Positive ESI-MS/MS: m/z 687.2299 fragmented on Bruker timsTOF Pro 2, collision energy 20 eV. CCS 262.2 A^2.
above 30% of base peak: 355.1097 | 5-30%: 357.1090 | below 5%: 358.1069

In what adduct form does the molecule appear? [2M+Na]+. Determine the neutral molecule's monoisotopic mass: 332.1195. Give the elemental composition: C17H20N2O3S. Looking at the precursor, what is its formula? C34H40N4NaO6S2+. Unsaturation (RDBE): 9.
